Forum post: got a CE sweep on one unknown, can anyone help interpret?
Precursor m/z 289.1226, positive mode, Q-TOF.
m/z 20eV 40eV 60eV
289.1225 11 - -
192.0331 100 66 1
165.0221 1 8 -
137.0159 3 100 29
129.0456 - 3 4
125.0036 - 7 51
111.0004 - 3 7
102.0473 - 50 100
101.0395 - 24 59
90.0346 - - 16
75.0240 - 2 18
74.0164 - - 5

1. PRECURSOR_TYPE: [M+H]+
2. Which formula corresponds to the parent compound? C15H17ClN4
3. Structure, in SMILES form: Clc1ccc(-n2ncc(CNC3CC4(CC4)C3)n2)cc1
